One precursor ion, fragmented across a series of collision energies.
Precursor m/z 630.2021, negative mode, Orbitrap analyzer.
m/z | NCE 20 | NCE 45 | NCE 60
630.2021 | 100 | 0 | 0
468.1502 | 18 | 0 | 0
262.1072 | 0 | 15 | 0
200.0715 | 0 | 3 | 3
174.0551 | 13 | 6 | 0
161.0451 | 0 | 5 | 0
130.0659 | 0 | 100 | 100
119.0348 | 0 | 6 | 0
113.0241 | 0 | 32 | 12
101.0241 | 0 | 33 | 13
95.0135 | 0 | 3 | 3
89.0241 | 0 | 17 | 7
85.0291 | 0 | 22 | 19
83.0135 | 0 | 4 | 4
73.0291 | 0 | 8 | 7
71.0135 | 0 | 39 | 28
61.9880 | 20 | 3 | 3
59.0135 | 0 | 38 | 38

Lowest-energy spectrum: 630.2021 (C27H36NO16-) on top. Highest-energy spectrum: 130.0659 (C9H8N-) on top.
State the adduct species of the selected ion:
[M-H]-
Can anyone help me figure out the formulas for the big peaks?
468.1502 C21H26NO11-; 262.1072 C14H16NO4-; 130.0659 C9H8N-; 113.0241 C5H5O3-; 101.0241 C4H5O3-; 89.0241 C3H5O3-; 85.0291 C4H5O2-; 71.0135 C3H3O2-
Q: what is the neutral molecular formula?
C27H37NO16
Any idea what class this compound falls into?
Indoles and derivatives / Indolyl carboxylic acids and derivatives
Canonical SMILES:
O=C(O)Cc1cn(C2OCC(OC3OC(CO)C(O)C(O)C3O)C(O)C2OC2OC(CO)C(O)C(O)C2O)c2ccccc12
